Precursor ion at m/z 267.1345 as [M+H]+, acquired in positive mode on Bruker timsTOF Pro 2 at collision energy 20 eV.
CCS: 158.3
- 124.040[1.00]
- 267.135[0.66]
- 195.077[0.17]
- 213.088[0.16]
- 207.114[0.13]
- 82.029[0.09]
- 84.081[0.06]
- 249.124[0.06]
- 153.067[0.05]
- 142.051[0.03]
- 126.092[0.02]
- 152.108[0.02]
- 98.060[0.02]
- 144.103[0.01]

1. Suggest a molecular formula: C13H18N2O4
2. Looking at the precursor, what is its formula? C13H19N2O4+
3. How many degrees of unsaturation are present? 6
4. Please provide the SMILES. Cc1noc(C)c1C(=O)N(CCC(=O)O)CC1CC1
5. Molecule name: 3-[N-(cyclopropylmethyl)-1-(3,5-dimethyl-1,2-oxazol-4-yl)formamido]propanoic acid
